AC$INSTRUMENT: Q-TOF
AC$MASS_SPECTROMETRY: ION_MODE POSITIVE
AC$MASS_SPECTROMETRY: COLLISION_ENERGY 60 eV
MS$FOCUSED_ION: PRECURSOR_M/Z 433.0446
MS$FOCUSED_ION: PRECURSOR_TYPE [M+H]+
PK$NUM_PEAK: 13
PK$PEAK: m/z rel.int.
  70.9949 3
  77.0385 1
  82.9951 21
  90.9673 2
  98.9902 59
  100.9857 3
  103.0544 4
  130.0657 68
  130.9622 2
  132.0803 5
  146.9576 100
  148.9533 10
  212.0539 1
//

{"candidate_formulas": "C11H11F3N4O11 (-0.7 ppm), C20H17ClN2O3S2 (+1.0 ppm), C19H19Cl2FO4S (+1.9 ppm); 355 CHNOPSFCl formulas within 10 ppm", "formula": "C20H17ClN2O3S2", "fragments": "146.9576 C4H3O2S2+; 132.0803 C9H10N+; 130.0657 C9H8N+; 103.0544 C8H7+; 82.9951 C4H3S+", "rdbe": "13", "smiles": "O=C(Nc1ccccc1Cl)C1Cc2ccccc2CN1S(=O)(=O)c1cccs1"}
